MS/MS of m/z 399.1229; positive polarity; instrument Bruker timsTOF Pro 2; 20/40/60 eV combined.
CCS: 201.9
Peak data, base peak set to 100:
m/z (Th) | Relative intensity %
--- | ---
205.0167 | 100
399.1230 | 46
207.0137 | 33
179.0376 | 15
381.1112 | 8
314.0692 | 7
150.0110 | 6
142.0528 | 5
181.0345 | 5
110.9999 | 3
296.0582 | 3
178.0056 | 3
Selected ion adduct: [M+H]+
Provide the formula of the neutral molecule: C20H19ClN4O3
Annotated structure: CCNC(=O)COc1cccc(NC(=O)c2cnn(-c3cccc(Cl)c3)c2)c1
Any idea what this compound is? 1-(3-chlorophenyl)-N-{3-[(ethylcarbamoyl)methoxy]phenyl}-1H-pyrazole-4-carboxamide
